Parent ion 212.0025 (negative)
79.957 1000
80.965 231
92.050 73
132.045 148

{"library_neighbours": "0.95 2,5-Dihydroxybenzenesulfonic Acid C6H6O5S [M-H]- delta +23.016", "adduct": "[M-H]-", "formula": "C8H7NO4S", "fragments": "80.965 HO3S-; 79.957 O3S-", "diagnostic_ions": "79.957 = SO3 radical anion", "class": "Organic acids and derivatives / Organic sulfuric acids and derivatives", "np_class": "Alkaloids; Tryptophan alkaloids; Simple indole alkaloids", "smiles": "O=S(=O)(O)Oc1c[nH]c2ccccc12", "name": "Indoxyl sulfate", "reported_from": "Persicaria tinctoria, Isatis tinctoria, Calanthe triplicata, Calanthe discolor", "instrument": "Orbitrap ID-X", "collision_energy": "NCE 60"}
